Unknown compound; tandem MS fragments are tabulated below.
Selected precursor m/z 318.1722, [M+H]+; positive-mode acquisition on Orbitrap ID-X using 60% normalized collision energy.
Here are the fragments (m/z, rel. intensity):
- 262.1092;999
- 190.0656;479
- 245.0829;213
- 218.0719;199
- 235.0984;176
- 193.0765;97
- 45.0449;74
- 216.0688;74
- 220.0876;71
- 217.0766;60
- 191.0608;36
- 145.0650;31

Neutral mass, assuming [M+H]+: 318.1722 - 1.0073 = 317.1649 Da.
Filtering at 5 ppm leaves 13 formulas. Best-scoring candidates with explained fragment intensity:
C19H19N5 +2.8 ppm, 99%
C11H20F5N5 +3.3 ppm, 96%
C15H24FNO5 +3.4 ppm, 55%
C13H26F3NO2S +4.1 ppm, 55%
C11H23N7O2S +4.8 ppm, 43%
Candidate C19H19N5 preferred (+2.8 ppm, RDBE 13); candidates such as C11H20F5N5 achieve the same coverage only with more heteroatom kinds.
Product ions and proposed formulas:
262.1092 C15H12N5+, loss of butene (C4H8)
245.0829 C15H9N4+, loss of C4H11N
Portions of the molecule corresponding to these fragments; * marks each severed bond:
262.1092 *n1nc(-c2cccc3ccccc23)c2c(N)ncnc21
245.0829 *c1ncnc2c1c(-c1cccc3ccccc13)nn2*
Formula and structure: C19H19N5; CC(C)(C)n1nc(-c2cccc3ccccc23)c2c(N)ncnc21
